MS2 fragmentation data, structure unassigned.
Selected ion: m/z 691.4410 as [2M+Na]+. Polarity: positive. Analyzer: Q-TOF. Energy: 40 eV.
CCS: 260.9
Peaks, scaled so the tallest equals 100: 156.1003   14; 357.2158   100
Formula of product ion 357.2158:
C19H30N2NaO3+
What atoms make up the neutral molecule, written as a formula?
C19H30N2O3
Connectivity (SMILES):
CC(O)CN(C(=O)NC1CCc2ccc(C(C)C)cc21)C(C)CO
Title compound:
3-(1-hydroxypropan-2-yl)-3-(2-hydroxypropyl)-1-[6-(propan-2-yl)-2,3-dihydro-1H-inden-1-yl]urea
